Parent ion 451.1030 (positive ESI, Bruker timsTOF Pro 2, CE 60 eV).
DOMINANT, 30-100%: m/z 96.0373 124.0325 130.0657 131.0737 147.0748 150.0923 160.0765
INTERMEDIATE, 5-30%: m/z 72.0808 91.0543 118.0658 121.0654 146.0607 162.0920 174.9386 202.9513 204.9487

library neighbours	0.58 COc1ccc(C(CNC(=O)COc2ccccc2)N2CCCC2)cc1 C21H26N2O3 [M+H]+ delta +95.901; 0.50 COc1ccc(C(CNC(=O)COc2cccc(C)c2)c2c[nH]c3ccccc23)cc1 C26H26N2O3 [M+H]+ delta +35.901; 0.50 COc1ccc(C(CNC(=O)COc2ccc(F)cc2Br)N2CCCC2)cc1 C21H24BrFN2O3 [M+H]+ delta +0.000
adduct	[M+H]+
formula	C21H24BrFN2O3
precursor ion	C21H25BrFN2O3+
fragments	202.9513 C7H5BrFO+, 124.0325 C7H5FO+, 96.0373 C6H5F+
smiles	Fc1ccc(OCC(=O)NCC(c2ccccc2OC)N2CCCC2)c(Br)c1
